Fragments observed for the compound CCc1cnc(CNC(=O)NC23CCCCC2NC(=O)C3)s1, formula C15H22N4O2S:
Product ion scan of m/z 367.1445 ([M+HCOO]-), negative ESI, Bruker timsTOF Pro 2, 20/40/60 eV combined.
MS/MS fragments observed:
mass <- c(98.0355, 102.0384, 112.0230, 136.0773, 184.0547, 185.0537, 321.1394, 367.1450)
height <- c(17, 3, 13, 4, 100, 3, 63, 4)
ion <- c(NA, NA, "C5H6NS-", "C8H10NO-", "C7H10N3OS-", NA, "C15H21N4O2S-", NA)
Ion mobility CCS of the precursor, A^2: 190.6
